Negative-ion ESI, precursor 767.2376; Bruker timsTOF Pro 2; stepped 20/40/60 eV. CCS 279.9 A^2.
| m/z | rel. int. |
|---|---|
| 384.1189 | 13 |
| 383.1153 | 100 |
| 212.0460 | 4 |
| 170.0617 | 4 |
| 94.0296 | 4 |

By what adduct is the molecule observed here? [2M-H]-. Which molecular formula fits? C22H16N4O3. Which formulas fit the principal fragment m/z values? 383.1153 C22H15N4O3-, 212.0460 C11H6N3O2-, 170.0617 C11H8NO-, 94.0296 C5H4NO-. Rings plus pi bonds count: 17. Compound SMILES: O=C(Nc1ccc(Oc2ncccn2)cc1)c1cccc(Oc2ccncc2)c1.
